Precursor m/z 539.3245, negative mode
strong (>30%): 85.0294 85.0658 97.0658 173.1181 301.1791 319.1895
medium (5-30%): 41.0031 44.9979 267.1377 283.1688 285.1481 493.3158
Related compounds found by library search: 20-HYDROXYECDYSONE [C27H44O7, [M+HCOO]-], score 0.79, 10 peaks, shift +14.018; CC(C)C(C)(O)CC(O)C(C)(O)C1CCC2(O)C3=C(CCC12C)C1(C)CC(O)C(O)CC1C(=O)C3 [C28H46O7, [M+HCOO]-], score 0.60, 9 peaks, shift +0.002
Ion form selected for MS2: [M+HCOO]-
Formulas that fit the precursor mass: C24H45F3N4OS (-0.6 ppm), C21H43F5N4O3 (+1.5 ppm), C19H40F2N10O3 (+2.0 ppm), C27H39FN8 (-3.8 ppm), C28H46O7 (+3.9 ppm); 41 CHNOPSFCl formulas within 5 ppm
Which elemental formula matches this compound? C28H46O7
Ring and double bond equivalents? 6
Structural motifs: ketone, alcohol, steroid-type tetracycle
SMILES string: CC(CC(O)C(C)(O)C1CCC2(O)C3=CC(=O)C4CC(O)C(O)CC4(C)C3CCC12C)C(C)(C)O
Identify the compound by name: Makisteron-A
Instrument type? Orbitrap ID-X, MSn scans merged into one pseudo-MS2
Collision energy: NCE 20/30/40/60 merged
